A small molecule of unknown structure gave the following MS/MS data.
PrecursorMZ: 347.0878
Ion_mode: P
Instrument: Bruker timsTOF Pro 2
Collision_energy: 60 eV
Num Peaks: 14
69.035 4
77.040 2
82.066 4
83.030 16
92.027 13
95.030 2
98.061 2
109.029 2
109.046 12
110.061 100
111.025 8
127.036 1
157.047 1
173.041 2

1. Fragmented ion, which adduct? [M+H]+
2. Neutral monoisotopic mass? 346.0799
3. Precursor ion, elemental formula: C14H17F2N2O4S+
4. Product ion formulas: 83.030 C2H5F2O+; 82.066 C5H8N+
5. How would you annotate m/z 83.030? C2H5F2O+
6. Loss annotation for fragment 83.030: C12H12N2O3S
7. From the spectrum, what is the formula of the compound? C14H16F2N2O4S
8. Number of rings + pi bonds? 7
9. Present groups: sulfonamide; benzene ring
10. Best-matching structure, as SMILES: Cc1nc(CNS(=O)(=O)c2ccc(OCC(F)F)cc2)oc1C
11. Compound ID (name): 4-(2,2-difluoroethoxy)-N-[(4,5-dimethyl-1,3-oxazol-2-yl)methyl]benzene-1-sulfonamide
